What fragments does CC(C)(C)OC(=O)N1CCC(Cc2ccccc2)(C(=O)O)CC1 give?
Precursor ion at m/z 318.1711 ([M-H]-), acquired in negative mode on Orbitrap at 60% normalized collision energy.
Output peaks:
peak_mz	Abund (%)	Ion
41.0028	3.1	C2HO-
41.9980	5.0	CNO-
57.0341	100.0	C3H5O-
73.0654	64.7	C4H9O-
91.0549	2.3	C7H7-
108.0453	2.8	C6H6NO-
172.0766	10.6	C11H10NO-
218.1185	46.6	C13H16NO2-
